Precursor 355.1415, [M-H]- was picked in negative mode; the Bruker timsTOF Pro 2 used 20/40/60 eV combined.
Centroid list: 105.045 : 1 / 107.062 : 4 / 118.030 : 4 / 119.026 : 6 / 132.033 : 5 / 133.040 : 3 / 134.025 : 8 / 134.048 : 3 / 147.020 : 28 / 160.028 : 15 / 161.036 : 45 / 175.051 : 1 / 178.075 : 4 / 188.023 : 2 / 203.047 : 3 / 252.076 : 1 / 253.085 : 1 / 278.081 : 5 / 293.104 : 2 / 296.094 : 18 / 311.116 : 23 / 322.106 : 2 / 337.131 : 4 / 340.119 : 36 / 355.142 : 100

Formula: C18H20N4O4
Smiles: COc1ccc2c(c1)N(C(=O)c1n[nH]c3c1CC(C)OC3C)CC(=O)N2
